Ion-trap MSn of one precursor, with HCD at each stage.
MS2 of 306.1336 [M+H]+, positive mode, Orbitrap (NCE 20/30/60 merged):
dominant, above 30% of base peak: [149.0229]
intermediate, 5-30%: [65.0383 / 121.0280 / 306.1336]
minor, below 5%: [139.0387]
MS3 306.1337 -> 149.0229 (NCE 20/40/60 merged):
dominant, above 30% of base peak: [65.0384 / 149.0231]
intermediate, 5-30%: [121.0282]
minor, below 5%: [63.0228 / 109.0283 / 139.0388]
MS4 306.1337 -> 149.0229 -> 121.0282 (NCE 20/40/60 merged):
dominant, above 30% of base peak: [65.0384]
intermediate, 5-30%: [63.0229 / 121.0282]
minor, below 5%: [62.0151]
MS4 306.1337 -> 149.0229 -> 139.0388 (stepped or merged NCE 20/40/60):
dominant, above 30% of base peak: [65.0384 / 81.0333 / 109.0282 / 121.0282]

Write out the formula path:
C16H20NO5+ -(C8H15NO2)-> C8H5O3+ -(CO)-> C7H5O2+
FORMULA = C16H19NO5
SMILES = CCOC(=O)C1CCN(C(=O)c2ccc3c(c2)OCO3)CC1
